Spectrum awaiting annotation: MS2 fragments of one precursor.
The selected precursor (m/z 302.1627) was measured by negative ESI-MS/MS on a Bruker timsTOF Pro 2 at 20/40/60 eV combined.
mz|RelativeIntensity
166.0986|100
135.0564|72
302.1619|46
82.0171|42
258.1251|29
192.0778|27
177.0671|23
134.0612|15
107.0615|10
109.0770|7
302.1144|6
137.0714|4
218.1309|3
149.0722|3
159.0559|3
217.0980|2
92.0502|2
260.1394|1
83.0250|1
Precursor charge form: [M-H]-. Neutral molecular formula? C15H21N5O2. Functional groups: amide, pyrazole. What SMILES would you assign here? Cc1cc(CC(=O)NC2CCCC2Oc2cn[nH]c2)n(C)n1. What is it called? 2-(1,3-dimethyl-1H-pyrazol-5-yl)-N-[(1S,2R)-2-(1H-pyrazol-4-yloxy)cyclopentyl]acetamide.
